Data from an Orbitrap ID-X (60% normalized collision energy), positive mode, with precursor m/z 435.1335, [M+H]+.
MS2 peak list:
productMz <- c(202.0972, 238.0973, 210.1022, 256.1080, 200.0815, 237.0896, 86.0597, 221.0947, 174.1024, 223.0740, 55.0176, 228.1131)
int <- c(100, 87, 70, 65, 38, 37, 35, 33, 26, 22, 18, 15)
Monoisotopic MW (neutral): 434.1260. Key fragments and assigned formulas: 256.1080 C14H14N3O2+, 238.0973 C14H12N3O+, 210.1022 C13H12N3+, 202.0972 C11H12N3O+, 200.0815 C11H10N3O+, 174.1024 C10H12N3+, 86.0597 C4H8NO+, 55.0176 C3H3O+. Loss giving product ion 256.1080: C5H9NO4S. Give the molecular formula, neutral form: C19H22N4O6S. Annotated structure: COc1ccc(-c2c(C)nn3c2NC(=O)CCC3=O)cc1S(=O)(=O)N1CCOCC1. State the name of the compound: 3-[4-METHOXY-3-(MORPHOLINE-4-SULFONYL)PHENYL]-2-METHYL-4H,5H,6H,7H,8H-PYRAZOLO[1,5-A][1,3]DIAZEPINE-5,8-DIONE.
